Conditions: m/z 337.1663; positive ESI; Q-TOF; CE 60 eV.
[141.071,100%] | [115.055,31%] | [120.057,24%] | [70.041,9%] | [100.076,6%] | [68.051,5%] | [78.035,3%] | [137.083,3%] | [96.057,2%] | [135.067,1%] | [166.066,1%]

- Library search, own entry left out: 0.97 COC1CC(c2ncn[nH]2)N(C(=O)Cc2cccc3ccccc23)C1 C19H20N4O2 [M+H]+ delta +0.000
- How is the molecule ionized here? [M+H]+
- Which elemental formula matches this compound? C19H20N4O2
- Which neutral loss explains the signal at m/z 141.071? C8H12N4O2
- How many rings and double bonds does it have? 12
- Any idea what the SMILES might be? COC1CC(c2ncn[nH]2)N(C(=O)Cc2ccc3ccccc3c2)C1
